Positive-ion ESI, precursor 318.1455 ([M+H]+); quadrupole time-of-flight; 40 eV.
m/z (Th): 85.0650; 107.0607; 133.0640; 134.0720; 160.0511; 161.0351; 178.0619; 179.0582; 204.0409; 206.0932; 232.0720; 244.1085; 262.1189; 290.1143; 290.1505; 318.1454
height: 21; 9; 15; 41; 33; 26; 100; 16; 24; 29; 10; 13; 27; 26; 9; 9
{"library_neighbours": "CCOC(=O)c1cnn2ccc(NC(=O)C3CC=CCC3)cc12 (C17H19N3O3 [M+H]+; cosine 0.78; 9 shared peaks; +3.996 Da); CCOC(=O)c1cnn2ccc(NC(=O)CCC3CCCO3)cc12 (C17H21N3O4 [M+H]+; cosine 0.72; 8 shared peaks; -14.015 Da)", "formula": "C16H19N3O4", "fragments": "290.1143 C14H16N3O4+; 262.1189 C13H16N3O3+; 206.0932 C10H12N3O2+; 204.0409 C9H6N3O3+; 178.0619 C8H8N3O2+; 161.0351 C8H5N2O2+; 160.0511 C8H6N3O+; 134.0720 C7H8N3+", "smiles": "O=C(Nc1ccn2ncc(C(=O)OCC)c2c1)C1CCCCO1"}
